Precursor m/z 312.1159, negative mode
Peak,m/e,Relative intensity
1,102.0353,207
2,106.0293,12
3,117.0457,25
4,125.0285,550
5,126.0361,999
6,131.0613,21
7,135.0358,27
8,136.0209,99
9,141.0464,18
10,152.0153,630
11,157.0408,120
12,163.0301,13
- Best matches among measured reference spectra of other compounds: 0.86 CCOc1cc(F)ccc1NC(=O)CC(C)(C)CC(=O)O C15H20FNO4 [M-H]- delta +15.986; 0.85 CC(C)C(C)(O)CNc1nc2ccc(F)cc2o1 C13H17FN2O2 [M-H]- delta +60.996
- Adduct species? [M-H]-
- what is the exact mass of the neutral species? 313.1227
- Formula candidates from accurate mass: C11H24ClN3O3S (+1.6 ppm), C17H16FN3O2 (+1.7 ppm), C10H24N3O4PS (+2.1 ppm); 35 CHNOPSFCl formulas within 10 ppm
- Candidate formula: C17H16FN3O2
- Top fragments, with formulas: 152.0153 C7H3FNO2-; 126.0361 C6H5FNO-; 125.0285 C6H4FNO-
- Report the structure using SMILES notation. CCOc1cc(F)ccc1NC(=O)CNc1ccc(C#N)cc1
- MS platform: Bruker timsTOF Pro 2
- Energy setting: 40 eV
- Collision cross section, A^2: 175.6
